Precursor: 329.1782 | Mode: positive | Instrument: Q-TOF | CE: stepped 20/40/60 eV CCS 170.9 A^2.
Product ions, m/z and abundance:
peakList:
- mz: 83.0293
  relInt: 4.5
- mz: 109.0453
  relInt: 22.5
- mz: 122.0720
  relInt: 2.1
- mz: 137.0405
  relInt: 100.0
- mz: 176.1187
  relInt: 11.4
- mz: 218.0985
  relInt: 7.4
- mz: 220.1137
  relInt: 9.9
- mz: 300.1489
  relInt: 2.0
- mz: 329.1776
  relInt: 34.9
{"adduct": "[M+H]+", "formula": "C18H21FN4O", "fragments": "176.1187 C10H14N3+; 137.0405 C8H6FO+; 109.0453 C7H6F+", "diagnostic_ions": "109.0453 = fluorobenzyl", "smiles": "Cc1cccc(C(=O)N2CCC(n3ncc4c3CNC4)CC2)c1F", "name": "1-(2-fluoro-3-methylbenzoyl)-4-{1H,4H,5H,6H-pyrrolo[3,4-c]pyrazol-1-yl}piperidine"}
